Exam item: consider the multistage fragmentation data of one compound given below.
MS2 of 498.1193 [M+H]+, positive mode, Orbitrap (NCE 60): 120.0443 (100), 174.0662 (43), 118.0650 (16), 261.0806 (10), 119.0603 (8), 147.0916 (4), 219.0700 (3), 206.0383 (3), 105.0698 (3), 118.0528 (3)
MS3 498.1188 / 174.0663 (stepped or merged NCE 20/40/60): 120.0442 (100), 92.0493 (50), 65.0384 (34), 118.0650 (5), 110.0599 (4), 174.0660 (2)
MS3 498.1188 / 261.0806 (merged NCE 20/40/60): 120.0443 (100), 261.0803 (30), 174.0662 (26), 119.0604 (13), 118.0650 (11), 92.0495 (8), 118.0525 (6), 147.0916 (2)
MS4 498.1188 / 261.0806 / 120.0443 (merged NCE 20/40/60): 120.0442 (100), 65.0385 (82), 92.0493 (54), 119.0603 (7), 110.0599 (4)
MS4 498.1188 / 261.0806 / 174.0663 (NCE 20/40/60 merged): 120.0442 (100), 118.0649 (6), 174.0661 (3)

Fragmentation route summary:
C22H24N7OS3+, minus C10H11N3S2 gives C12H13N4OS+
1. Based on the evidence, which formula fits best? C22H23N7OS3
2. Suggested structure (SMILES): CCn1c(SCC(=O)Nc2nnc(SCc3cccc(C)c3)s2)nnc1-c1ccc(N)cc1
